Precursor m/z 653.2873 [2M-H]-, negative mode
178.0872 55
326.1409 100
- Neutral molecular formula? C19H21NO4
- Assign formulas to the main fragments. 326.1409 C19H20NO4-; 178.0872 C10H12NO2-
- Compound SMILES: CCOc1ccc(CC(=O)NCC(C(=O)O)c2ccccc2)cc1
- Instrument: Bruker timsTOF Pro 2
- Collision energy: 20/40/60 eV combined
- Collision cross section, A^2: 252.6
